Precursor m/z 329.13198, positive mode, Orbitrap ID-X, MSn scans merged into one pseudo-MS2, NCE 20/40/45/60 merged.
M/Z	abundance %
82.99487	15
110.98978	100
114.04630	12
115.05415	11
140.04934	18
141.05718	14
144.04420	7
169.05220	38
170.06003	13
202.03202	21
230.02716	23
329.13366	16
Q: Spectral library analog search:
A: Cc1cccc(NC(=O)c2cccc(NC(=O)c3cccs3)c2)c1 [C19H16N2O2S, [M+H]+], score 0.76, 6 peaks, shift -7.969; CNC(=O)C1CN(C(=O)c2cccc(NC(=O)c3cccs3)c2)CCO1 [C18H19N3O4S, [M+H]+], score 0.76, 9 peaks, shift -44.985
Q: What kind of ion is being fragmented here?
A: [M+H]+
Q: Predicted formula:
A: C18H20N2O2S
Q: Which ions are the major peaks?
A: 230.02716 C12H8NO2S+; 169.05220 C11H7NO+; 110.98978 C5H3OS+
Q: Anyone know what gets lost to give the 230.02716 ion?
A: C6H13N
Q: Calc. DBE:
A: 10
Q: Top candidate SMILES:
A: CC1CCN(C(=O)c2cccc(NC(=O)c3cccs3)c2)CC1
